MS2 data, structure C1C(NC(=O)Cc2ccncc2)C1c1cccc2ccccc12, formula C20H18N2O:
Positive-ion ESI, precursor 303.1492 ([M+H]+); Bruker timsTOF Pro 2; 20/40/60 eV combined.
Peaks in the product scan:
M/Z = 93.058; 94.066; 107.061; 120.045; 152.063; 165.070; 167.086; 303.150
Relative = 19; 48; 11; 45; 21; 18; 24; 100
assignment = C6H7N+; C6H8N+; C6H7N2+; C7H6NO+; C12H8+; C13H9+; C13H11+; C20H19N2O+
